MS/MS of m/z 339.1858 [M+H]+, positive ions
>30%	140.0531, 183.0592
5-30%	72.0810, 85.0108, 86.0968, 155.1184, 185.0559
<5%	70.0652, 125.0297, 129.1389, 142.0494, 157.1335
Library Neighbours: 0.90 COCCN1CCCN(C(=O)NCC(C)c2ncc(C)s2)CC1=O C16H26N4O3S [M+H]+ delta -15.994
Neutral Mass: 338.1776
Formula: C16H26N4O2S
Smiles: CCCN1CCCN(C(=O)NCCc2csc(CC)n2)CC1=O
Instrument: Bruker timsTOF Pro 2
Collision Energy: 40 eV
Ccs: 179.6
